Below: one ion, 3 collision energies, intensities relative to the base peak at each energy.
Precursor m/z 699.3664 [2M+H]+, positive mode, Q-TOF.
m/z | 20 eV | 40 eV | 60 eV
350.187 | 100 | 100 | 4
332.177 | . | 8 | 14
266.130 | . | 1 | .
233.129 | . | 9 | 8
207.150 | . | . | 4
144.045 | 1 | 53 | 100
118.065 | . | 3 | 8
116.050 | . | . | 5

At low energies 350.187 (C21H24N3O2+) dominates the spectrum; 144.045 (C9H6NO+) does so at high energies.
Formula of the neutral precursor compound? C21H23N3O2. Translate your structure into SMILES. Cc1ccc(NC(=O)c2cccc3cc[nH]c23)cc1NC(=O)C(C)(C)C. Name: N-[3-(2,2-dimethylpropanamido)-4-methylphenyl]-1H-indole-7-carboxamide.
